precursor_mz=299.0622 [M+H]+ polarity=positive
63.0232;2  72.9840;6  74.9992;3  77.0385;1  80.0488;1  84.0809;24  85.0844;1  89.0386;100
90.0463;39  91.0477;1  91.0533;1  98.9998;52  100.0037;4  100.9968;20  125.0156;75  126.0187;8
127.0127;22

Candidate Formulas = C10H10N4O7 (-0.1 ppm), C13H15ClN2O2S (+2.2 ppm), C19H10N2S (-5.2 ppm), C9H13F2N2O5P (+6.4 ppm); 63 CHNOPSFCl formulas within 10 ppm
Formula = C13H15ClN2O2S
Fragments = 125.0156 C7H6Cl+, 90.0463 C7H6+, 89.0386 C7H5+, 84.0809 C5H10N+
Diagnostic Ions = 125.0156 = chlorobenzyl
Groups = nitrile, sulfonamide, benzene ring, aryl chloride
Smiles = Cc1ccc(Cl)c(S(=O)(=O)N(C)C2(C#N)CCC2)c1
Instrument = Bruker timsTOF Pro 2
Collision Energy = 60 eV
Ccs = 172.2
